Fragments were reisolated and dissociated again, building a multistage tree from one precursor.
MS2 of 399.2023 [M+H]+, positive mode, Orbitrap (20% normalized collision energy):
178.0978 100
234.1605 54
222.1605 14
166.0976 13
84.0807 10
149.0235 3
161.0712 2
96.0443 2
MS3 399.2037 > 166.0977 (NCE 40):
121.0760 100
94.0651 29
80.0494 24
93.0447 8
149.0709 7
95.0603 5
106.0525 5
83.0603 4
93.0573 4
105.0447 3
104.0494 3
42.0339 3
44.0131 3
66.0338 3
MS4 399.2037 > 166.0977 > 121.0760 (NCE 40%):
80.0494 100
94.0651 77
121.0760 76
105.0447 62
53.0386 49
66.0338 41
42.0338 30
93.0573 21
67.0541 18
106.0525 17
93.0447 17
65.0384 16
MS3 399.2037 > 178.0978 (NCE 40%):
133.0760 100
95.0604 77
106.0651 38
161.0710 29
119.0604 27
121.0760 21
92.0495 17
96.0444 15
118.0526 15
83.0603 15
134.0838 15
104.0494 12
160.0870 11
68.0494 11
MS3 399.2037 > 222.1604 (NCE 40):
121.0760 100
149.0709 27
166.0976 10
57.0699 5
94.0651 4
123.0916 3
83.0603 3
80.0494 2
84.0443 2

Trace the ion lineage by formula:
C21H27N4O4+ -(C13H15NO3)-> C8H12N3O+ -(CH3NO)-> C7H9N2+
C21H27N4O4+ -(C12H15NO3)-> C9H12N3O+
C21H27N4O4+ -(C9H7NO3)-> C12H20N3O+
Formula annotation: C21H26N4O4. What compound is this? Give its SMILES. Cn1cc(C2C(CNC(=O)c3cccc(C(=O)O)c3)CC(=O)N2C(C)(C)C)cn1. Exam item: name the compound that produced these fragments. rac-3-({[(2R,3S)-1-tert-butyl-2-(1-methyl-1H-pyrazol-4-yl)-5-oxopyrrolidin-3-yl]methyl}carbamoyl)benzoic acid.
